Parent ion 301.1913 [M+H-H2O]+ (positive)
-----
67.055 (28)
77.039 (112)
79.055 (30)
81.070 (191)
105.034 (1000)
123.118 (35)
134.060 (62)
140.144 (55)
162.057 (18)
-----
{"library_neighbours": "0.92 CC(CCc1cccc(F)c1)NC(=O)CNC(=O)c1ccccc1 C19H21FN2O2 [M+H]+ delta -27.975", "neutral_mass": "318.1943", "formula": "C18H26N2O3", "smiles": "CC(O)(CNC(=O)CNC(=O)c1ccccc1)C1CCCCC1", "instrument": "Bruker timsTOF Pro 2", "collision_energy": "40 eV", "ccs": "177.1"}
